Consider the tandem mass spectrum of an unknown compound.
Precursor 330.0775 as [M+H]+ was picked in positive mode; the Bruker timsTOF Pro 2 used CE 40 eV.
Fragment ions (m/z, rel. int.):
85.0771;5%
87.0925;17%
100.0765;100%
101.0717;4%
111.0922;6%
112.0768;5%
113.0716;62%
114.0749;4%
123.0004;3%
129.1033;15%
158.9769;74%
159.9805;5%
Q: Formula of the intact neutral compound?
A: C14H17Cl2N3O2
Q: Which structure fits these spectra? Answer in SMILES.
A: C1CN(C(=O)NCc2ccc(Cl)c(Cl)c2)CCC(=O)N1C
Q: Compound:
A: N-[(3,4-dichlorophenyl)methyl]-4-methyl-5-oxo-1,4-diazepane-1-carboxamide
